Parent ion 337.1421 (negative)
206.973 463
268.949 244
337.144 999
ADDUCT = [M-H]-
FORMULA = C17H18N6O2
INSTRUMENT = Orbitrap ID-X
COLLISION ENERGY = 20% (normalized)
